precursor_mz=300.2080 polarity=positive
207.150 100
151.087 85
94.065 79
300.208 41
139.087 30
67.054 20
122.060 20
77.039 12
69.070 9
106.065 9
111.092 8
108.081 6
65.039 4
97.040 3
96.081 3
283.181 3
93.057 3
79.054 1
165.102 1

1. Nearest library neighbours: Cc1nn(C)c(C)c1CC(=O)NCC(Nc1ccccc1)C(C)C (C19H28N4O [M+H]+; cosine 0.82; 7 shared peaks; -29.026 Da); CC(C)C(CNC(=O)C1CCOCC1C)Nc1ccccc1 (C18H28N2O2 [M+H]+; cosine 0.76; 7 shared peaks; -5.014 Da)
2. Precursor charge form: [M+H]+
3. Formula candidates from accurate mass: C15H26FN3O2 (-0.6 ppm), C18H25N3O (+3.2 ppm), C15H29N3OS (-8.1 ppm); 11 CHNOPSFCl formulas within 10 ppm
4. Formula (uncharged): C18H25N3O
5. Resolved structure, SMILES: CC1CC(C#N)(C(=O)NCC(Nc2ccccc2)C(C)C)C1
6. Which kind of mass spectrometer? Bruker timsTOF Pro 2
7. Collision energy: stepped 20/40/60 eV
8. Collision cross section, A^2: 178.2
